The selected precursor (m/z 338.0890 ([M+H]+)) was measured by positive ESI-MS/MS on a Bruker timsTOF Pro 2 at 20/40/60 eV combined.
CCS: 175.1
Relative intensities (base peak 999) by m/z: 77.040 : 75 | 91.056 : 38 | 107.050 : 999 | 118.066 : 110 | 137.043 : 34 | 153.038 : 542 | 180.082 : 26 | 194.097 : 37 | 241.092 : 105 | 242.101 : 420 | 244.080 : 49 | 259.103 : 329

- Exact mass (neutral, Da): 337.0806
- Peak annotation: 259.103 C15H17NOS+, 242.101 C15H16NS+, 153.038 C8H9OS+
- Propose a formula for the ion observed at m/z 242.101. C15H16NS+
- Lost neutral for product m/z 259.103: CH3O2S
- Key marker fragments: 91.056 = benzyl/tropylium, 77.040 = phenyl
- Anyone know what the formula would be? C16H19NO3S2
- What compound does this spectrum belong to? N-[(4-methanesulfinylphenyl)methyl]-2-methanesulfonyl-N-methylaniline
- What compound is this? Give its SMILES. CN(Cc1ccc(S(C)=O)cc1)c1ccccc1S(C)(=O)=O
